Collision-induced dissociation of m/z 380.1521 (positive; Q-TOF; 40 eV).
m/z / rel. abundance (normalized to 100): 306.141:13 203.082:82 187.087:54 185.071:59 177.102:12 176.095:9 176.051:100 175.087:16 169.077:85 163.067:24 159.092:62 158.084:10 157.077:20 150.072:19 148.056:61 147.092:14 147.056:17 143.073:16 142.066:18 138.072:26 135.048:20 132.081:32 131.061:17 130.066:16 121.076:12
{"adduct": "[M+H]+", "fragments": "203.082 C11H11N2O2+, 169.077 C11H9N2+, 159.092 C10H11N2+", "formula": "C20H18FN5O2", "rdbe": "14", "smiles": "C1CC(=O)Nc2ccc(NC(=O)c3cn(-c4ccc(F)cc4C)nn3)cc2C1", "name": "1-(4-fluoro-2-methylphenyl)-N-(2-oxo-2,3,4,5-tetrahydro-1H-1-benzazepin-7-yl)-1H-1,2,3-triazole-4-carboxamide"}
